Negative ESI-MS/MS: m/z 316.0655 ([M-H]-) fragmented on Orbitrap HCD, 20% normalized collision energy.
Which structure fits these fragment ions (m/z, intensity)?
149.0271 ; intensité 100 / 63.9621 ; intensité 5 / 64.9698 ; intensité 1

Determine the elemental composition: C13H16FNO5S. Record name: 2-(2-fluorophenyl)-2-[(oxolan-3-yl)methanesulfonamido]acetic acid. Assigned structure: N(C(C(=O)O)c1ccccc1F)S(=O)(=O)CC1CCOC1.
